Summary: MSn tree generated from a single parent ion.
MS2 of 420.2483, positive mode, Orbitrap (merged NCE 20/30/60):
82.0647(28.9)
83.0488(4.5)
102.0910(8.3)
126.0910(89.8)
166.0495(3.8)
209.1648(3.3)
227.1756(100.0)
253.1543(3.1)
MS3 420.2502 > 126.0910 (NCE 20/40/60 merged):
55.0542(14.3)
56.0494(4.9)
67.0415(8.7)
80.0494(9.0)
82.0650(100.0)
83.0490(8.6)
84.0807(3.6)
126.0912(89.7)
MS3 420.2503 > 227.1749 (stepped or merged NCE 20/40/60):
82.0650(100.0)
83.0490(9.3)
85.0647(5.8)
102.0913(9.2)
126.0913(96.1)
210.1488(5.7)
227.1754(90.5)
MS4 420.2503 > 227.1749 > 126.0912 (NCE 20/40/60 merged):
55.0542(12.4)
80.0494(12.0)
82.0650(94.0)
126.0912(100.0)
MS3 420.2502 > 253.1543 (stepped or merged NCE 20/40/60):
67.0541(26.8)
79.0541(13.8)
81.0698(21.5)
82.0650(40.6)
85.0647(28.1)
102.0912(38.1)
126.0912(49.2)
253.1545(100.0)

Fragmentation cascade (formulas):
C22H34N3O5+ -(C15H22N2O4)-> C7H12NO+
C22H34N3O5+ -(C10H11NO3)-> C12H23N2O2+ -(C5H11NO)-> C7H12NO+
C22H34N3O5+ -(C9H13NO2)-> C13H21N2O3+
What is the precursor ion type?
[M+H]+
What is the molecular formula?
C22H33N3O5
Structure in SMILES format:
CCOC(=O)c1c(C)[nH]c(C(=O)N2CCC(CC(=O)NCC3CCCO3)CC2)c1C
